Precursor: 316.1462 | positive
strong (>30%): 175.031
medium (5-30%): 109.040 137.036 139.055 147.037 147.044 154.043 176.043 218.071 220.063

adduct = [M+Na]+
neutral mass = 293.1562
formula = C15H23N3OS
name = N-cyclohexyl-4-(1,3-thiazol-2-yl)piperidine-1-carboxamide
smiles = O=C(NC1CCCCC1)N1CCC(c2nccs2)CC1
instrument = Bruker timsTOF Pro 2
collision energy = 40 eV
ccs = 171.1
